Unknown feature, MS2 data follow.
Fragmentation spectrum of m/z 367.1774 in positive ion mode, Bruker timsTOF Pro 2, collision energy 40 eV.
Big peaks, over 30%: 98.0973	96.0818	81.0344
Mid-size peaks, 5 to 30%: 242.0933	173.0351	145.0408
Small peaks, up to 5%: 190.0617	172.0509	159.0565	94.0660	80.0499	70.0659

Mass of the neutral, [M+H]+ basis: 367.1774 - 1.0073 = 366.1701 Da
Entry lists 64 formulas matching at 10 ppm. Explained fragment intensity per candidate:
C17H23FN4O4 -0.6 ppm, 100%
C13H22N10OS +0.7 ppm, 100%
C18H27N2O4P -2.0 ppm, 100%
C20H22N4O3 +2.5 ppm, 100%
Result: C20H22N4O3 (+2.5 ppm, RDBE 12). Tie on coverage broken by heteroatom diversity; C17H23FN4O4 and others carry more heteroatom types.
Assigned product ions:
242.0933 C13H12N3O2+, loss of C7H11NO
173.0351 C9H5N2O2+, loss of C11H18N2O
145.0408 C8H5N2O+, loss of C12H18N2O2
98.0973 C6H12N+, loss of C14H11N3O3
96.0818 C6H10N+, loss of C14H13N3O3
94.0660 C6H8N+, loss of C14H15N3O3
81.0344 C5H5O+, loss of C15H18N4O2
Proposed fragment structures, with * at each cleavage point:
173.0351 *C(=O)c1n[nH]c2ccccc2c1=O
145.0408 *c1n[nH]c2ccccc2c1=O
98.0973 *C1CCN(C)CC1
96.0818 *C1CCN(C)CC1
Note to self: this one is CN1CCC(N(Cc2ccco2)C(=O)c2n[nH]c3ccccc3c2=O)CC1, C20H22N4O3.
